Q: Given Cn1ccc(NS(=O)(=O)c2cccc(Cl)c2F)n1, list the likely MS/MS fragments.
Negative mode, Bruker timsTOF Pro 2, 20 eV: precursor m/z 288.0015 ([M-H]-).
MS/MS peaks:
177.0206 21
189.0093 177
240.9848 29 C9H6ClN2O2S-
252.9718 999 C9H4ClN3O2S-
267.9949 102 C10H7ClN3O2S-
288.0016 982 C10H8ClFN3O2S-
